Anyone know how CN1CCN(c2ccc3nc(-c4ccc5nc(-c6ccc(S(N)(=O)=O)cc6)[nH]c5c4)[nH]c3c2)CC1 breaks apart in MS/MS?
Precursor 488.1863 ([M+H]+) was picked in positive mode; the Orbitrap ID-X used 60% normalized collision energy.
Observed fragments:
58.0649; I=1.00 [C3H8N+]
70.0649; I=0.64 [C4H8N+]
72.0806; I=0.42 [C4H10N+]
87.0438; I=0.60
131.0601; I=0.32
133.0759; I=0.41
349.1318; I=0.27
351.1489; I=0.54
408.2076; I=0.65 [C25H24N6+]
431.1300; I=0.75 [C22H19N6O2S+]
488.1884; I=0.57 [C25H26N7O2S+]
